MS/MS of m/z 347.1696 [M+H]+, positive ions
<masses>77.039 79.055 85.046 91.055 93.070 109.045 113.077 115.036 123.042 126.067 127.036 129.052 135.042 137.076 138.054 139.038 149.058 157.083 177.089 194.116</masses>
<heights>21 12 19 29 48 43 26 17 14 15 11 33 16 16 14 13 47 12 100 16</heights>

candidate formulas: C11H27ClN4O6 (+1.2 ppm), C15H21F3N4O2 (+1.9 ppm), C10H24F2N6O3S (+7.1 ppm); 59 CHNOPSFCl formulas within 10 ppm
formula: C15H21F3N4O2
groups: methoxy, urea, piperidine, pyrrolidine, pyrazole, trifluoromethyl
smiles: FC(F)(F)CC1CC2CCC(C1)N2C(=O)Nc1cn(C)nc1OC
instrument: Bruker timsTOF Pro 2
collision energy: 60 eV
ccs: 178.8
